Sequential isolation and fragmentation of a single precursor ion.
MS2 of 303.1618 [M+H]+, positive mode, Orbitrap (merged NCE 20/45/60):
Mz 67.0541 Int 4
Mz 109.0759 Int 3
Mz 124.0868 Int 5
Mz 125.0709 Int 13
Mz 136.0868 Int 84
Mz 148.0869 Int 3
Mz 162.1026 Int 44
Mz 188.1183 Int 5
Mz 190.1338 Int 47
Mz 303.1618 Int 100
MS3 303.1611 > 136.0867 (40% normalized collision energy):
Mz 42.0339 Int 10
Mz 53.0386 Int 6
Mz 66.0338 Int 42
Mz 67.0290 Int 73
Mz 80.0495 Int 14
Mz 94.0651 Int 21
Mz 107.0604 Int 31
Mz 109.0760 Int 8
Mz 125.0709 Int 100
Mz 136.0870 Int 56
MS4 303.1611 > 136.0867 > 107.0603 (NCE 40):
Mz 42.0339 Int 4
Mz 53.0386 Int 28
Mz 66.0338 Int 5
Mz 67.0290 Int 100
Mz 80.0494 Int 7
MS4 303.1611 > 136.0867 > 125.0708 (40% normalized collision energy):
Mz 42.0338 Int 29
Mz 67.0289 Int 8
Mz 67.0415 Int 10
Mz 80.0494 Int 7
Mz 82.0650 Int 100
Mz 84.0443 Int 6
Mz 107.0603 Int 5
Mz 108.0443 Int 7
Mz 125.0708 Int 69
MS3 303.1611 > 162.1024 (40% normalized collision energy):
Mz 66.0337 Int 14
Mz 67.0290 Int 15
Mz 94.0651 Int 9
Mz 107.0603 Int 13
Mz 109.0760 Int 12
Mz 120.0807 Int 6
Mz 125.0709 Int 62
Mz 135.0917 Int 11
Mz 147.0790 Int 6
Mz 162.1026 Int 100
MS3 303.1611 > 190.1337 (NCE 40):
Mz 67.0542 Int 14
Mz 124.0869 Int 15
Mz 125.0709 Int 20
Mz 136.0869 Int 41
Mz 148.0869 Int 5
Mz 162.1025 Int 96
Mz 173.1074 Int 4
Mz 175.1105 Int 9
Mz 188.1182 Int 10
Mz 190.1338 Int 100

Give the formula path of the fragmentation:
C16H20FN4O+ -(C9H10FNO)-> C7H10N3+ -(CH3N)-> C6H7N2+
C16H20FN4O+ -(C7H8FNO)-> C9H12N3+
C16H20FN4O+ -(C5H4FNO)-> C11H16N3+
{"formula": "C16H19FN4O", "smiles": "Cc1cc(C)nc(N2CCC(COc3ccc(F)cn3)C2)n1", "name": "2-(3-{[(5-fluoropyridin-2-yl)oxy]methyl}pyrrolidin-1-yl)-4,6-dimethylpyrimidine"}
